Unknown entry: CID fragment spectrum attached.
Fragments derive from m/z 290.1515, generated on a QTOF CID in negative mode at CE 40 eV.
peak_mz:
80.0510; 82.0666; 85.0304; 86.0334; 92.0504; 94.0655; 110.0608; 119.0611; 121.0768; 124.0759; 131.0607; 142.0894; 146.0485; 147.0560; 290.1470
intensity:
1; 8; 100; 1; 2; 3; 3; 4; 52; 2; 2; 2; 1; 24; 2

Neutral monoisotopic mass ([M-H]-): 290.1515 + 1.0073 = 291.1588 Da
At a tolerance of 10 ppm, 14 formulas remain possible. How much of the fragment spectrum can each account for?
C15H21N3O3 +1.7 ppm, 99%
C13H26NO4P -4.0 ppm, 99%
C14H26ClNO3 -4.6 ppm, 97%
C9H22N7O2P +5.2 ppm, 87%
Candidate C15H21N3O3 preferred (+1.7 ppm, RDBE 7); candidates such as C13H26NO4P achieve the same coverage only with more heteroatom kinds.
Explaining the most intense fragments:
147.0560 C8H7N2O-, loss of C7H13NO2
121.0768 C7H9N2-, loss of C8H11NO3
119.0611 C7H7N2-, loss of C8H13NO3
94.0655 C6H8N-, loss of C9H12N2O3
85.0304 C4H5O2-, loss of C11H15N3O
82.0666 C5H8N-, loss of C10H12N2O3
Which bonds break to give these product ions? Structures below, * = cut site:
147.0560 *C(=O)Nc1ccc(C)nc1C
121.0768 *Nc1ccc(C)nc1C
119.0611 *Nc1ccc(C)nc1C
85.0304 *OC1(*)CCOC1
Structure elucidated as Cc1ccc(NC(=O)N2CCOC3(CCOC3)C2)c(C)n1; its formula is C15H21N3O3.
